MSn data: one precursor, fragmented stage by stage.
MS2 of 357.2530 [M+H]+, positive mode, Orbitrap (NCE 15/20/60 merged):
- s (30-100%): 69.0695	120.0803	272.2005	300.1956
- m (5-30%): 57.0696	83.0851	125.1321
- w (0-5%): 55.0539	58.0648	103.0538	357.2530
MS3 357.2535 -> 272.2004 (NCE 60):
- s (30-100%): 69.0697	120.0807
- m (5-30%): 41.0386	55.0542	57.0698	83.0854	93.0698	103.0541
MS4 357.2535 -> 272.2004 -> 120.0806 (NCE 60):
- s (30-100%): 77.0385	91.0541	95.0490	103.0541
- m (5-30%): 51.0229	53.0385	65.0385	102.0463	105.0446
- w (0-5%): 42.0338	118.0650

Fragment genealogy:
C22H33N2O2+ -(C4H7NO)-> C18H26NO+ -(C10H16O)-> C8H10N+
- Deduce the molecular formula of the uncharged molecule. C22H32N2O2
- Proposed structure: c1cccc(CC(NC(=O)C2CCC(C(C)C)CC2)C(=O)NC2CC2)c1
